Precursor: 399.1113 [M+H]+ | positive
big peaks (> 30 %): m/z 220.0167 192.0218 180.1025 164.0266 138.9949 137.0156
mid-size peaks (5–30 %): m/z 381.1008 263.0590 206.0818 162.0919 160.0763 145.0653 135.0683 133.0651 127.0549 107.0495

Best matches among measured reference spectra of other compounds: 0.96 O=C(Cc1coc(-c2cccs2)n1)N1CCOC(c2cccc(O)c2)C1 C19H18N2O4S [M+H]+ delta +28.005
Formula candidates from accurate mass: C21H19ClN2O4 (+1.7 ppm), C16H24F2O5S2 (+1.8 ppm), C16H19ClF4N2O3 (+5.0 ppm), C14H18N6O6S (+8.0 ppm), C12H18F3N6O4P (-9.8 ppm); 200 CHNOPSFCl formulas within 10 ppm
Suggest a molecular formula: C21H19ClN2O4
Product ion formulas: 220.0167 C11H7ClNO2+; 206.0818 C11H12NO3+; 192.0218 C10H7ClNO+; 180.1025 C10H14NO2+; 164.0266 C9H7ClN+
Resolved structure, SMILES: c1cc(Cl)ccc1-c1nc(CC(=O)N2CCOC(c3cccc(O)c3)C2)co1
MS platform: Bruker timsTOF Pro 2
Which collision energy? 40 eV
CCS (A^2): 200.1
